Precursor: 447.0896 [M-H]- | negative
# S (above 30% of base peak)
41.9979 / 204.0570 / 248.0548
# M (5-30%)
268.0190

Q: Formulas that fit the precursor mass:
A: C22H18F2O8 (-0.2 ppm), C26H13FN4O3 (-0.7 ppm), C20H21ClN4O4S (-0.7 ppm), C14H26Cl2N4O6S (+4.2 ppm); 177 CHNOPSFCl formulas within 5 ppm
Q: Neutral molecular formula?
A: C20H21ClN4O4S
Q: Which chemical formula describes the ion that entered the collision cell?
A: C20H20ClN4O4S-
Q: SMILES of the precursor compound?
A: COc1ccc(Cl)cc1S(=O)(=O)NC1(c2nc(-c3ccncc3)no2)CCCCC1
Q: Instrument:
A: Orbitrap ID-X
Q: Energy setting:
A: 30% (normalized)
